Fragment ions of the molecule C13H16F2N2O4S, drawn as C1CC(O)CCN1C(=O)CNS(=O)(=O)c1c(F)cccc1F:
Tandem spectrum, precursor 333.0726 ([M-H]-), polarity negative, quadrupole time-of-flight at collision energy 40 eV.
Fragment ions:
{"x": [165.083,158.992,149.029,137.052,124.056,113.021,110.042,95.031,93.015,79.958,75.024,73.009,64.970,63.962], "height": [0.03,0.13,0.21,0.04,0.06,1.00,0.07,0.53,0.62,0.05,0.05,0.04,0.08,0.03]}
